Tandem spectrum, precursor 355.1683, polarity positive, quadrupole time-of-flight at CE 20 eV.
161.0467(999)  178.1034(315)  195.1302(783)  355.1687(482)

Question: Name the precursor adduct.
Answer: [M+H]+
Question: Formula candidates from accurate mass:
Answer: C20H23ClN4 (-0.3 ppm), C18H19FN6O (+1.7 ppm), C13H22N8O2S (+6.7 ppm); 61 CHNOPSFCl formulas within 10 ppm
Question: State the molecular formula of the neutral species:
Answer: C18H19FN6O
Question: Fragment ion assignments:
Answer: 195.1302 C11H16FN2+; 178.1034 C11H13FN+; 161.0467 C7H5N4O+
Question: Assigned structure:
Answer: O=C(Nc1nc2ccccn2n1)NC1CCCN(c2cccc(F)c2)C1
